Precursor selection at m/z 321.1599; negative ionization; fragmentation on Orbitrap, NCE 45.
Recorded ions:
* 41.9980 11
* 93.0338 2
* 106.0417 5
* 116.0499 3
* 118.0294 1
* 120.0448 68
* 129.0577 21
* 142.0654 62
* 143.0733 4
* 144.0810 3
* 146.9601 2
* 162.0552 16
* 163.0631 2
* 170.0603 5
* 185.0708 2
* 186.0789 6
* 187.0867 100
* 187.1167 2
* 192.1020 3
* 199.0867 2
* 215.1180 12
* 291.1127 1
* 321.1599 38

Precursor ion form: [M-H]-
For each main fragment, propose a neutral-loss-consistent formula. 187.0867 C11H11N2O-, 186.0789 C11H10N2O-, 170.0603 C11H8NO-, 162.0552 C9H8NO2-, 142.0654 C10H8N-, 129.0577 C9H7N-, 120.0448 C7H6NO-, 41.9980 CNO-
How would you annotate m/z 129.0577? C9H7N-
Which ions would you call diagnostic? 41.9980 = cyanate
Which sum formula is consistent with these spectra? C20H22N2O2
Groups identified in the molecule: amide, benzene ring, indole
Best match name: N-[(4-ETHOXYPHENYL)METHYL]-3-(1H-INDOL-4-YL)PROPANAMIDE
Identify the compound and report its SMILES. CCOc1ccc(CNC(=O)CCc2cccc3[nH]ccc23)cc1
